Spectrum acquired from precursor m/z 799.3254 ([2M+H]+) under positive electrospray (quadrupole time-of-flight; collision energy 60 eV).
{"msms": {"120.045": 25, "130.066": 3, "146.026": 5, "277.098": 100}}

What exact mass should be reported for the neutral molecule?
399.1583
Empirical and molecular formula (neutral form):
C24H21N3O3
Major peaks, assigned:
277.098 C17H13N2O2+; 146.026 C8H4NO2+; 120.045 C7H6NO+
List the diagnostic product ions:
130.066 = indolylmethyl (quinolinium)
2D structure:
COc1ccccc1NC(=O)c1ccc(NC(=O)Cc2c[nH]c3ccccc23)cc1
